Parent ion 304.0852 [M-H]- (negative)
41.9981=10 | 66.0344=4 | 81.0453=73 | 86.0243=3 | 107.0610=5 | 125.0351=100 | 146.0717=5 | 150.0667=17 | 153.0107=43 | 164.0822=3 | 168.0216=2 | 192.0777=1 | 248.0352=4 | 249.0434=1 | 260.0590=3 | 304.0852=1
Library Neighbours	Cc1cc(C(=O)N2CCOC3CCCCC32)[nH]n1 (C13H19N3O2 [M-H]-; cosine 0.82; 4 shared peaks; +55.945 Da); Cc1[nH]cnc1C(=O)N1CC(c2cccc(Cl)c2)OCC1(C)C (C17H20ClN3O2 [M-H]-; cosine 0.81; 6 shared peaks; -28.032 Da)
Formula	C15H16ClN3O2
Precursor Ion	C15H15ClN3O2-
Fragments	153.0107 C8H6ClO-, 150.0667 C7H8N3O-, 81.0453 C4H5N2-
Smiles	Cc1cc(C(=O)N2CCOC(c3ccc(Cl)cc3)C2)n[nH]1
Instrument	Orbitrap ID-X
Collision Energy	NCE 30%
